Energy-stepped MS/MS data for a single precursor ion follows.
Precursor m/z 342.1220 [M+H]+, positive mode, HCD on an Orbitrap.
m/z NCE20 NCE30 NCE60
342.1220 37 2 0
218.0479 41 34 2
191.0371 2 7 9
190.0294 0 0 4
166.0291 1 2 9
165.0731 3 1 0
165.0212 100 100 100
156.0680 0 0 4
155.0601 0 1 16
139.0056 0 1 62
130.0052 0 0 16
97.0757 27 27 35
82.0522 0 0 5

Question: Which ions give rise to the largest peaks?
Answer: 165.0212 C8H6ClN2+; 97.0757 C5H9N2+
Question: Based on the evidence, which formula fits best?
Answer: C16H16ClN7
Question: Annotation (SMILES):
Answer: CCc1nccn1Cc1cn(Cc2cn3cc(Cl)ccc3n2)nn1
